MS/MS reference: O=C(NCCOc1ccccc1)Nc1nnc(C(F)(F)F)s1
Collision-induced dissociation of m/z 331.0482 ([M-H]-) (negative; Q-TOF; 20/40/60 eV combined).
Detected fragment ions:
93.035 0.256 (C6H5O-);
109.002 0.021;
112.968 0.023;
167.985 0.351 (C3HF3N3S-);
192.981 0.155 (C4F3N4S-);
206.996 0.032 (C5H2F3N4S-);
237.007 1.000 (C6H4F3N4OS-);
331.048 0.094 (C12H10F3N4O2S-)
Ion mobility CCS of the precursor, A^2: 170.2
